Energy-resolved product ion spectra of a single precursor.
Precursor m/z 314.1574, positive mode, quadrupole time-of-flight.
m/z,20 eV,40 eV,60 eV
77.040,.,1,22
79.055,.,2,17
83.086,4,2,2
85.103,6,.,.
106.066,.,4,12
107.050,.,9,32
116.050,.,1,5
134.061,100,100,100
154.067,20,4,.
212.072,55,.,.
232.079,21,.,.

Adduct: [M+H]+. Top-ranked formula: C16H21F2NO3. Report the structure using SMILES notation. Cc1cccc(OC(F)F)c1NC(=O)COC1CCCCC1. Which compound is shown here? 2-(cyclohexyloxy)-N-[2-(difluoromethoxy)-6-methylphenyl]acetamide.
